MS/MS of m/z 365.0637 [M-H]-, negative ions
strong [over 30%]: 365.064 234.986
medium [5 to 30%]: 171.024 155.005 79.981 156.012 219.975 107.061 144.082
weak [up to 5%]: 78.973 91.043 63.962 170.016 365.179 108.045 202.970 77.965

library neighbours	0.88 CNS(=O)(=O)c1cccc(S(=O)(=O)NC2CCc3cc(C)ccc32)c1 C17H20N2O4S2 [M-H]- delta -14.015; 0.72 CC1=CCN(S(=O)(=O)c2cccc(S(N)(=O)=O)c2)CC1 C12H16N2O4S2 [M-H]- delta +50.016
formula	C16H18N2O4S2
fragments	219.975 C6H6NO4S2-; 156.012 C6H6NO2S-; 155.005 C6H5NO2S-; 144.082 C10H10N-; 79.981 H2NO2S-; 78.973 HNO2S-
smiles	Cc1ccc2c(c1)CCC2NS(=O)(=O)c1cccc(S(N)(=O)=O)c1
instrument	Bruker timsTOF Pro 2
collision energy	20/40/60 eV combined
ccs	184.1
